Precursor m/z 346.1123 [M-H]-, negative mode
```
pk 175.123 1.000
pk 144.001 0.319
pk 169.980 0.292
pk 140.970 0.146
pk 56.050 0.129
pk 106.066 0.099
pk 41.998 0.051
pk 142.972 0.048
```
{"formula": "C18H19ClFN3O", "smiles": "Cc1ccccc1N1CCN(C(=O)Nc2ccc(F)c(Cl)c2)CC1", "name": "N-(3-chloro-4-fluorophenyl)-4-(2-methylphenyl)-1-piperazinecarboxamide", "instrument": "Orbitrap ID-X", "collision_energy": "NCE 45"}
